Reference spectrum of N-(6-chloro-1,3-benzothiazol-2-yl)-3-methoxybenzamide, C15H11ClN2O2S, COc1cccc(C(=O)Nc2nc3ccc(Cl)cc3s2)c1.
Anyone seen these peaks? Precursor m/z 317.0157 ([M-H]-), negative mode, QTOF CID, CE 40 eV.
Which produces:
92.027:3 181.971:100[C7H3ClN2S-] 257.979:46 258.987:42 269.013:18 300.985:4[C14H6ClN2O2S-] 301.992:16[C14H7ClN2O2S-] 317.016:5[C15H10ClN2O2S-]
